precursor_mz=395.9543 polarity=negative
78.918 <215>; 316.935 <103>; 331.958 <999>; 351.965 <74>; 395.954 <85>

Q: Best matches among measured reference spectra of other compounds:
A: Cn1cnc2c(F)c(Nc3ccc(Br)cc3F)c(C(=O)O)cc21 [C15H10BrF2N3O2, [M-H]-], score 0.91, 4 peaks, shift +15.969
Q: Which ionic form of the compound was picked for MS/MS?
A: [M-H]-
Q: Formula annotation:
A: C15H10BrClFN3O2
Q: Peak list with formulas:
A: 351.965 C14H9BrClFN3-; 331.958 C14H8BrClN3-
Q: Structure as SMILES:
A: Cn1cnc2c(F)c(Nc3ccc(Br)cc3Cl)c(C(=O)O)cc21
Q: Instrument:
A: Orbitrap ID-X
Q: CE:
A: NCE 20
